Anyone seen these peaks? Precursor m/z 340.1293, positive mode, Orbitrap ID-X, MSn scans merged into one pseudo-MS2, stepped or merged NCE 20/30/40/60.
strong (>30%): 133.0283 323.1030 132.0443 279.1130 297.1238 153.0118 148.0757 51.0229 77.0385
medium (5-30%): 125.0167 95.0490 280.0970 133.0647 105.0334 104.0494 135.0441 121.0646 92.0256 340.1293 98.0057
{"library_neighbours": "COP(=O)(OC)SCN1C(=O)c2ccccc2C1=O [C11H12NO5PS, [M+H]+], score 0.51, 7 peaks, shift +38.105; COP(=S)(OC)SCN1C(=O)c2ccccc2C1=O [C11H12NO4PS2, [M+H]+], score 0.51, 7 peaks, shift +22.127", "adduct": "[M+H]+", "formula": "C18H17N3O4", "smiles": "COc1ccc(C(CC2OC(=O)c3ccccc32)=NNC(N)=O)cc1"}
